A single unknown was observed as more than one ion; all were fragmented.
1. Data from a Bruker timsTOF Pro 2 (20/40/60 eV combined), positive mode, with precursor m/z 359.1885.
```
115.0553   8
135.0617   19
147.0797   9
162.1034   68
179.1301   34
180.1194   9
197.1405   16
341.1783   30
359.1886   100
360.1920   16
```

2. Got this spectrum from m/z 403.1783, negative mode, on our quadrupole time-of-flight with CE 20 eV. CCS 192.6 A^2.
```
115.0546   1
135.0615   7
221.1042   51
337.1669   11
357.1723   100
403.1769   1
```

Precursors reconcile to 358.1812 from 359.1885 as [M+H]+, 358.1801 from 403.1783 as [M+HCOO]-.
1. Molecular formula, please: C19H23FN4O2
2. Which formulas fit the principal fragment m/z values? from the [M+HCOO]- precursor, 357.1723 C19H22FN4O2-; 337.1669 C19H21N4O2-; 221.1042 C10H13N4O2-; 135.0615 C9H8F-
3. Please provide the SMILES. Cn1cnnc1C1CC(O)C(CNC(=O)CC=Cc2ccccc2F)C1
